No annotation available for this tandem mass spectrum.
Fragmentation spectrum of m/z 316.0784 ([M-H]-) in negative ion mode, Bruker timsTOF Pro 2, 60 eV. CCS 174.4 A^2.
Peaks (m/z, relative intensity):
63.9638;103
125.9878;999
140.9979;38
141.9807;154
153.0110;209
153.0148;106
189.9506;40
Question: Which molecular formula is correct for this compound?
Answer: C14H20ClNO3S
Question: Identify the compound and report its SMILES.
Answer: COc1cc(S(=O)(=O)NC2CCCCCC2)ccc1Cl
Question: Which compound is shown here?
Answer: 4-chloro-N-cycloheptyl-3-methoxybenzene-1-sulfonamide
